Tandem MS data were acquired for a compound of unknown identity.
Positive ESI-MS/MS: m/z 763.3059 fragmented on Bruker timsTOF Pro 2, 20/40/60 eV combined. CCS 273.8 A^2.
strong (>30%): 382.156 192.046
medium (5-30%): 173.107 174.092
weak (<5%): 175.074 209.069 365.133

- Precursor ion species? [2M+H]+
- What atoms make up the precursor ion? C42H41F2N6O6+
- Product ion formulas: 382.156 C21H21FN3O3+, 192.046 C10H7FNO2+, 174.092 C11H12NO+, 173.107 C11H13N2+
- How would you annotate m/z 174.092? C11H12NO+
- Neutral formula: C21H20FN3O3
- What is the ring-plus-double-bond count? 13
- Functional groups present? amide; lactam; benzene ring; aryl fluoride
- Translate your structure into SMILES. O=C1CCc2cc(C(=O)NC3CCC(=O)NC3c3ccccc3)c(F)cc2N1
